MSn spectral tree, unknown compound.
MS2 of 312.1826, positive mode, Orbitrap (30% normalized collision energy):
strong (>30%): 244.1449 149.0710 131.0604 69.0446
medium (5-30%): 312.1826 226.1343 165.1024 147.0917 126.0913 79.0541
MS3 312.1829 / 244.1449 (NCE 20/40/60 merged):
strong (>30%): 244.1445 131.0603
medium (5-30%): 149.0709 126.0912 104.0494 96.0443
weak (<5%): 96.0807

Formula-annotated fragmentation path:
C17H22N5O+, minus C3H4N2 gives C14H18N3O+
Question: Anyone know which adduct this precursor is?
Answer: [M+H]+
Question: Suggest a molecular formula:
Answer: C17H21N5O
Question: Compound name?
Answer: rac-(1R,2R)-4-[(1H-pyrazol-1-yl)methyl]-2-[({pyrazolo[1,5-a]pyridin-2-yl}methyl)amino]cyclopentan-1-ol
Question: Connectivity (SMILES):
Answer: OC1CC(Cn2cccn2)CC1NCc1cc2ccccn2n1
